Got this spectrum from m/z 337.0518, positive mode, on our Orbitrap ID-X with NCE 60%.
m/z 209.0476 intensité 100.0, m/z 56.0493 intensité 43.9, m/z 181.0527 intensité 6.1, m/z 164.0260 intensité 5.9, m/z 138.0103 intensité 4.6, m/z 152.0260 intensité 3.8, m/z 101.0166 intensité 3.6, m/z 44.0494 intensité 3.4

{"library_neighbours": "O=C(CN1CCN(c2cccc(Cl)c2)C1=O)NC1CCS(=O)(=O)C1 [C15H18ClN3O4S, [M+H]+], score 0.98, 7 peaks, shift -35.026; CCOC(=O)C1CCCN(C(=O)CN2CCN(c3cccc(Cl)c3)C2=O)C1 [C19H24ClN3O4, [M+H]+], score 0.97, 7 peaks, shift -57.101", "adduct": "[M+H]+", "candidate_formulas": "C14H13ClN4O2S (-0.7 ppm), C9H16ClF3N4S2 (-3.5 ppm), C11H14ClFN4O3S (-4.1 ppm); 61 CHNOPSFCl formulas within 5 ppm", "formula": "C14H13ClN4O2S", "rdbe": "10", "smiles": "O=C(CN1CCN(c2cccc(Cl)c2)C1=O)Nc1nccs1"}
